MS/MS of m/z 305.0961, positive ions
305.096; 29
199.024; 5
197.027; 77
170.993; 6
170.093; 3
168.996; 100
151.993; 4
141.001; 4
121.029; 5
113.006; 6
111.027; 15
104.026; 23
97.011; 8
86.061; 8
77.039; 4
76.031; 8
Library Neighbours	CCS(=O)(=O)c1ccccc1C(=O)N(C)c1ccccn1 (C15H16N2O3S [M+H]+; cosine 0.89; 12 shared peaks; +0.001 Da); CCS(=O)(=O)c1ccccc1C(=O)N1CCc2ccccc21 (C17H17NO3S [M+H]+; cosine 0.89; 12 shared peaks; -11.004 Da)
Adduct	[M+H]+
Formula	C15H16N2O3S
Fragments	197.027 C9H9O3S+, 168.996 C7H5O3S+, 151.993 C7H4O2S+, 113.006 C5H5OS+, 111.027 C6H7S+, 104.026 C7H4O+, 97.011 C5H5S+, 76.031 C6H4+
Smiles	CCS(=O)(=O)c1ccccc1C(=O)Nc1cccc(C)n1
Instrument	Bruker timsTOF Pro 2
Collision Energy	stepped 20/40/60 eV
Ccs	164.7
